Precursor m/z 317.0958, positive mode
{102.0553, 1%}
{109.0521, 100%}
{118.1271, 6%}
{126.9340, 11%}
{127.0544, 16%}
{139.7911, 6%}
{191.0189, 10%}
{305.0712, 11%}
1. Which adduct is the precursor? [M+NH4]+
2. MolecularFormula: C16H13NO3S
3. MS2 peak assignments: 127.0544 C10H7+; 109.0521 C6H7NO+
4. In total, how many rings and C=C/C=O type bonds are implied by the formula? 11
5. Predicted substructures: phenol; aniline nitrogen; sulfonamide; benzene ring
6. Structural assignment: c1(O)cccc(NS(=O)(=O)c2ccc3ccccc3c2)c1
7. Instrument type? Bruker timsTOF Pro 2
8. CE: stepped 20/40/60 eV
9. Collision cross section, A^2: 253.0
